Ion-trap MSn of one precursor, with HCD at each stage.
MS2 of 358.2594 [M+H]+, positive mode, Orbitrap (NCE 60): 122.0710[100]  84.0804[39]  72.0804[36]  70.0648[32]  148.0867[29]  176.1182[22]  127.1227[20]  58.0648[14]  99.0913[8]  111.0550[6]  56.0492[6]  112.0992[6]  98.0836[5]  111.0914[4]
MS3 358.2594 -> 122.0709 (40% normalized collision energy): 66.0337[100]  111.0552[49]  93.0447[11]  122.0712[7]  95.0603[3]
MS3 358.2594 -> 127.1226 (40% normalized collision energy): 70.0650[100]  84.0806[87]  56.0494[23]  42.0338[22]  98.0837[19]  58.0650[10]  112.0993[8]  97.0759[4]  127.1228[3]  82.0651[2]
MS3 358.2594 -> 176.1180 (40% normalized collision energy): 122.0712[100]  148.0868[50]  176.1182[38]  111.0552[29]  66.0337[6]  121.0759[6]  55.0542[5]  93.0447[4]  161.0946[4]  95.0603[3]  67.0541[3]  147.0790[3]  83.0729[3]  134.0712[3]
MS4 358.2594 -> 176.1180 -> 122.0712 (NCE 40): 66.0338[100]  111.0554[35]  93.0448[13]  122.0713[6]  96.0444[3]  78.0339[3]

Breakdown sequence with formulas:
C20H32N5O+ -(C14H24N2O)-> C6H8N3+
C20H32N5O+ -(C13H17N3O)-> C7H15N2+
C20H32N5O+ -(C10H18N2O)-> C10H14N3+ -(C4H6)-> C6H8N3+
1. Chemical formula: C20H31N5O
2. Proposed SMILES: CCN1CCN(CC#CCOC2CCN(c3cncc(C)n3)CC2)CC1
3. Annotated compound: 2-(4-{[4-(4-ethylpiperazin-1-yl)but-2-yn-1-yl]oxy}piperidin-1-yl)-6-methylpyrazine
